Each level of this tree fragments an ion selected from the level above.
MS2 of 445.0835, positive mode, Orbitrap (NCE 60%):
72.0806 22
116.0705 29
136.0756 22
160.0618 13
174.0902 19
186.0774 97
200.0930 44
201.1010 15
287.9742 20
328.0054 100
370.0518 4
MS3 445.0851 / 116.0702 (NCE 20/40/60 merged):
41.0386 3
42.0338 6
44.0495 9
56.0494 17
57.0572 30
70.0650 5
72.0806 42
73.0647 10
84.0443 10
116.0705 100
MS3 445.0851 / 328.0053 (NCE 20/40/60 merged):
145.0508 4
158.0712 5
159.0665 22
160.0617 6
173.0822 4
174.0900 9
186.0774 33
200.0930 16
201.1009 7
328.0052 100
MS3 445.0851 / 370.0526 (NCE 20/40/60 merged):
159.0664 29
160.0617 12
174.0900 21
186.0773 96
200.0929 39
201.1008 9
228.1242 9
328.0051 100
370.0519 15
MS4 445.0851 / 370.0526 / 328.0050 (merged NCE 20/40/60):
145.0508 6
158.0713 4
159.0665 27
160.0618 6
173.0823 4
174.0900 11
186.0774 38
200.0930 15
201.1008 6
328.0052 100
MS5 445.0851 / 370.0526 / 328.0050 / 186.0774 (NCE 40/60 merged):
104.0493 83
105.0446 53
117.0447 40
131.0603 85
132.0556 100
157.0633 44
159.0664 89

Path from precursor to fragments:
C15H22IN6O2+, minus C10H12IN5 gives C5H10NO2+
C15H22IN6O2+, minus C5H11NO2 gives C10H11IN5+
C15H22IN6O2+, minus C2H5NO2 gives C13H17IN5+, minus C3H6 gives C10H11IN5+
- How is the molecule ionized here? [M+H]+
- Identify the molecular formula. C15H21IN6O2
- Structural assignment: COC(=O)NC(C)CNc1nccc(-c2cn(C(C)C)nc2I)n1
